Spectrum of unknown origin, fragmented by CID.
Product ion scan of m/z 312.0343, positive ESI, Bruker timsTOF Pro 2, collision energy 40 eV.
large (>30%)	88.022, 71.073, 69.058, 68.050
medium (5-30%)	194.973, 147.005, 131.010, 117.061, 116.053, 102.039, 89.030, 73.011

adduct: [M+H]+
formula: C11H12F3NO2S2
smiles: O=S(=O)(c1cc(F)c(F)cc1F)N1CCCSCC1
